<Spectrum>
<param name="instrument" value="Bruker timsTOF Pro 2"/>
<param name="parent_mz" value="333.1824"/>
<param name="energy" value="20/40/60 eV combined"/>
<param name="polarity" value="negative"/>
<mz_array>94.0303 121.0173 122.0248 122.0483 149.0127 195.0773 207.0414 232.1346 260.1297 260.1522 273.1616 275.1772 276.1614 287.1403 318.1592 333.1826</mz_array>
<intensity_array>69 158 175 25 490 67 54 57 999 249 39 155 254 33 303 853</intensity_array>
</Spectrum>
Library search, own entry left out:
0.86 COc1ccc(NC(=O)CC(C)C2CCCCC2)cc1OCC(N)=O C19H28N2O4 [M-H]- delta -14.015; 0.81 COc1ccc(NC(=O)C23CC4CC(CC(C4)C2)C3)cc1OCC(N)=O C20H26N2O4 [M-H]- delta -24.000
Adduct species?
[M-H]-
Formulas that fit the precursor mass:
C18H26N2O4 (+1.3 ppm), C13H27ClN6O2 (+3.8 ppm), C13H24F2N6O2 (-9.6 ppm); 28 CHNOPSFCl formulas within 10 ppm
What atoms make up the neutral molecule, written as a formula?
C18H26N2O4
What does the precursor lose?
CH3 (a methyl radical) to 318.1592
Sum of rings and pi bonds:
7
Connectivity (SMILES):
C(Oc1cc(NC(=O)CC2CCCC(C)C2)ccc1OC)C(N)=O
